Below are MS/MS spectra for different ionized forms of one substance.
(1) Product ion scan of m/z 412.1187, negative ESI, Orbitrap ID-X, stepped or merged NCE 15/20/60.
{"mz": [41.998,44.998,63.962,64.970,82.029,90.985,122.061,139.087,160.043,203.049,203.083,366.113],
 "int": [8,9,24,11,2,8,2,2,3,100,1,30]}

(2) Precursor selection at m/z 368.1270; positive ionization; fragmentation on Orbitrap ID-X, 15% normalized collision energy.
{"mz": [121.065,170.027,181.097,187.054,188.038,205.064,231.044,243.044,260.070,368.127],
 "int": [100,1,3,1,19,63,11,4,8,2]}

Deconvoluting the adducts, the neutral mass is 367.1205 from 412.1187 as [M+HCOO]-; 367.1197 from 368.1270 as [M+H]+.
- Which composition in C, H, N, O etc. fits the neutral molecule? C16H21N3O5S
- Main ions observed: from the [M+H]+ precursor, 260.070 C9H14N3O4S+, 231.044 C8H11N2O4S+, 205.064 C7H13N2O3S+, 188.038 C7H10NO3S+, 121.065 C8H9O+
- Any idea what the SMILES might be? COc1ccc(CNC(=O)N2CC3(C2)C(C(N)=O)CCS3(=O)=O)cc1
